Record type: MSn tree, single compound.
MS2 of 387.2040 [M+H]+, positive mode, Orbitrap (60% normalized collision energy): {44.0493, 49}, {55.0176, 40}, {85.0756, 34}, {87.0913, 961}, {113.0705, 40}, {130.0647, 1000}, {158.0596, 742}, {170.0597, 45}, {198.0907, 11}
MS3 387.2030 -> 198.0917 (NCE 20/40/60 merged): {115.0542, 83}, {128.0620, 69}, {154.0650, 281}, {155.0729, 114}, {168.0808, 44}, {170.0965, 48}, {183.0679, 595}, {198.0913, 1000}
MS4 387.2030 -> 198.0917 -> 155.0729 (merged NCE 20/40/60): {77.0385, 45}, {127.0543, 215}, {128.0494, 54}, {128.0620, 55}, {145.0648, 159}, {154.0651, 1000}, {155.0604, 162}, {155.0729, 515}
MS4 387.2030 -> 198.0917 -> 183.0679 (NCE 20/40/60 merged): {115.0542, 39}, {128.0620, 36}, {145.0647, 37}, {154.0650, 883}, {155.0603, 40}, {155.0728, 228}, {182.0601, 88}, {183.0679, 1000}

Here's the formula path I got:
C20H27N4O4+ -(C7H15N3O3)-> C13H12NO+ -(C2H3O)-> C11H9N+
C20H27N4O4+ -(C7H15N3O3)-> C13H12NO+ -(CH3)-> C12H9NO+
Question: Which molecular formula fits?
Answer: C20H26N4O4
Question: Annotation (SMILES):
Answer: COC(=O)C(C)NC(=O)N1CCN(C(=O)CCc2c[nH]c3ccccc23)CC1
